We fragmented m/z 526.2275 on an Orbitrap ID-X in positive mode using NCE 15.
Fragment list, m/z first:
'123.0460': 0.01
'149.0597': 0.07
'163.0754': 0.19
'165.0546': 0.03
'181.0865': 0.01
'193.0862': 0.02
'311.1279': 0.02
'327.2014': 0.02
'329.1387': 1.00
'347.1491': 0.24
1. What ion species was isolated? [M+NH4]+
2. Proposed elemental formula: C25H32O11
3. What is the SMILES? O=C(CCc1ccc(O)c(O)c1)CC(CCc1ccc(O)c(O)c1)OC1OC(CO)C(O)C(O)C1O
4. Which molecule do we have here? Hirsutanonol5-O-glucoside
